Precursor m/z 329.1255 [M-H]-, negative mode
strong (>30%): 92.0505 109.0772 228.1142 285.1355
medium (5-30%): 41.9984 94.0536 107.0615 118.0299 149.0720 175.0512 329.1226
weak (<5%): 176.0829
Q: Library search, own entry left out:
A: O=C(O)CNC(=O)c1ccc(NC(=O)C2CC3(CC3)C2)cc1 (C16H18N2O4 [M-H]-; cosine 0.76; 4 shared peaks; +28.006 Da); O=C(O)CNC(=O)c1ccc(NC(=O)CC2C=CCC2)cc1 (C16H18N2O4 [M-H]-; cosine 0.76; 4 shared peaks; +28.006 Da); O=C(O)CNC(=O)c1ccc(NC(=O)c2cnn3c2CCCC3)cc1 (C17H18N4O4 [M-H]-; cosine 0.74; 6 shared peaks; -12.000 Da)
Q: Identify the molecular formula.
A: C16H18N4O4
Q: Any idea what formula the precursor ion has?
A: C16H17N4O4-
Q: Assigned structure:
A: Cc1nn(C)c(C)c1C(=O)Nc1ccc(C(=O)NCC(=O)O)cc1
Q: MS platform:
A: Orbitrap ID-X, MSn scans merged into one pseudo-MS2
Q: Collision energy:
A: stepped or merged NCE 20/30/40/60
